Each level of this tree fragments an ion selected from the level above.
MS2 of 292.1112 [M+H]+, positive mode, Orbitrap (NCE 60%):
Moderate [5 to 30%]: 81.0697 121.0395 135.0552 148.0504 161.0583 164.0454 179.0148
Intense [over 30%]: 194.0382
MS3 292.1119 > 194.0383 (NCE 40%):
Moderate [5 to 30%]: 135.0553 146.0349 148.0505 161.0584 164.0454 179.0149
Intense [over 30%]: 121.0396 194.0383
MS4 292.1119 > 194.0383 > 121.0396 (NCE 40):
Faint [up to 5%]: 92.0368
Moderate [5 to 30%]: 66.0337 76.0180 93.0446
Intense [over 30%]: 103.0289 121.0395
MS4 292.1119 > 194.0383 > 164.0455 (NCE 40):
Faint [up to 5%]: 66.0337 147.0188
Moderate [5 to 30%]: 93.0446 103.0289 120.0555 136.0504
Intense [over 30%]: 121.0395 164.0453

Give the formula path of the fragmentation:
C14H18N3O2S+ -(C6H10O)-> C8H8N3OS+
Elemental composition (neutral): C14H17N3O2S
Structure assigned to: 8-((1S,2S)-2-Hydroxy-2-methylcyclopentyl)-2-(methylthio)pyrido[2,3-d]pyrimidin-7(8H)-one
Can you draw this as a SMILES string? CSc1ncc2ccc(=O)n(C3CCCC3(C)O)c2n1
